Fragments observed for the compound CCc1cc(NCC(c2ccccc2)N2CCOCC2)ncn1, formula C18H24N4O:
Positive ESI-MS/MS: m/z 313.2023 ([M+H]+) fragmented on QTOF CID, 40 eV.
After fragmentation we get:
TALL (30-100%): m/z 226.1345	199.1239	190.1234
MEDIUM (5-30%): m/z 182.0969	167.0739	144.0816	103.0550	211.1115
SHORT (0-5%): m/z 105.0708	176.1074	172.1123	197.1081
